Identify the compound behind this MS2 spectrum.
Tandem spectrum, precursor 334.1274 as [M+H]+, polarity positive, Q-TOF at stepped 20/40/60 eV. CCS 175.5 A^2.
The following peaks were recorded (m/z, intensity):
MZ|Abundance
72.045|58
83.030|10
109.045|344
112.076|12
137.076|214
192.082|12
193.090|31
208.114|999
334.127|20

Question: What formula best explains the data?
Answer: C18H20FNO2S
Question: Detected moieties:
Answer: amide, benzene ring, aryl fluoride
Question: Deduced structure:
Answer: CC(C)(C(=O)NCCS(=O)c1ccccc1)c1ccccc1F
